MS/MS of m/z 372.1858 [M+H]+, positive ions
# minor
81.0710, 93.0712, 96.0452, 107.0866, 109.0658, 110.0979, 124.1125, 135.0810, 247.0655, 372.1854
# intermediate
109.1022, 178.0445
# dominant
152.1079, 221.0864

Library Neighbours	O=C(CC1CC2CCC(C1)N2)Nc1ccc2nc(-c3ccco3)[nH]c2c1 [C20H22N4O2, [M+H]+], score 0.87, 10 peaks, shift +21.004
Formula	C19H25N5OS
Fragments	221.0864 C10H13N4S+, 178.0445 C8H8N3S+, 152.1079 C9H14NO+, 109.1022 C8H13+, 93.0712 C7H9+
Groups	amide, secondary amine, piperidine, piperazine, pyrrolidine, thiophene, pyrimidine
Smiles	c1csc2ncnc(N3CCN(C(=O)CC4CC5CCC(C4)N5)CC3)c12
Instrument	Bruker timsTOF Pro 2
Collision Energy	40 eV
Ccs	185.6
